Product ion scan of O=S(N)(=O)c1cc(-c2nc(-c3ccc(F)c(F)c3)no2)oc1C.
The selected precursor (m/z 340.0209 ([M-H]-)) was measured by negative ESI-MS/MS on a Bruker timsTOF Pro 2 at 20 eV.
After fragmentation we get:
strong (>30%): 340.021
medium (5-30%): 79.982 94.030 138.016 206.042 233.054 259.033 261.049 276.060
weak (<5%): 157.991 218.042 231.037 233.040 274.041
